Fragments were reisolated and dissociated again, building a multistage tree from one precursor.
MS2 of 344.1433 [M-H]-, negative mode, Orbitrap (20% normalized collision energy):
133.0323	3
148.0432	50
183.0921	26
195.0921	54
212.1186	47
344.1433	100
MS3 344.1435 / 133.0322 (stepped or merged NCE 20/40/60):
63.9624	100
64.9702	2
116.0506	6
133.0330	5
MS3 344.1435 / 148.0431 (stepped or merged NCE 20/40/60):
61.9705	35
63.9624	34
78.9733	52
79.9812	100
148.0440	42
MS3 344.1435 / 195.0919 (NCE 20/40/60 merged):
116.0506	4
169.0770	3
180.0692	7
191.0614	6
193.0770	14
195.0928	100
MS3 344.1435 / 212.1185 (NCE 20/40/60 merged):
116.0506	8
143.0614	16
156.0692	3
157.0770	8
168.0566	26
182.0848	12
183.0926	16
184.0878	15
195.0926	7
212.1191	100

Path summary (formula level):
C18H22N3O2S-, minus C13H13N3 gives C5H9O2S-
C18H22N3O2S-, minus C13H12N2 gives C5H10NO2S-
C18H22N3O2S-, minus C5H11NO2S gives C13H11N2-
C18H22N3O2S-, minus C5H8O2S gives C13H14N3-
Formula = C18H23N3O2S
Smiles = O=S(=O)(CCC1CC1)N1CCCC1c1ncc(-c2ccccc2)[nH]1
